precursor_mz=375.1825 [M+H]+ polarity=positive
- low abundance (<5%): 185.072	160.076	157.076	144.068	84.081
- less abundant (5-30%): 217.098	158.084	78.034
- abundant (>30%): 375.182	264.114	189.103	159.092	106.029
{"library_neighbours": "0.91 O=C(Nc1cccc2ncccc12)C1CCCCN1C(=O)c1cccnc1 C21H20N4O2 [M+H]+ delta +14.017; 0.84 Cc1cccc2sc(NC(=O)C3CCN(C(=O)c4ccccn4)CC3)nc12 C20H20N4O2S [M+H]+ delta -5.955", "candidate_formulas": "C19H31FO2S2 (+0.7 ppm), C22H22N4O2 (+2.5 ppm), C12H26N10S2 (-8.3 ppm), C20H21F3N4 (+9.1 ppm); 81 CHNOPSFCl formulas within 10 ppm", "formula": "C22H22N4O2", "fragments": "264.114 C16H14N3O+; 217.098 C12H13N2O2+; 189.103 C11H13N2O+; 160.076 C10H10NO+; 159.092 C10H11N2+; 158.084 C10H10N2+; 106.029 C6H4NO+; 78.034 C5H4N+", "smiles": "Cc1ccc(NC(=O)C2CCCCN2C(=O)c2cccnc2)c2cccnc12", "instrument": "Bruker timsTOF Pro 2", "collision_energy": "stepped 20/40/60 eV", "ccs": "194.3"}
